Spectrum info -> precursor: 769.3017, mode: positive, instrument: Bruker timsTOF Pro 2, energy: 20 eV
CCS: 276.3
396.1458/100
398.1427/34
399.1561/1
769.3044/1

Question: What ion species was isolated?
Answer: [2M+Na]+
Question: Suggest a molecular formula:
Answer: C20H24ClN3O2
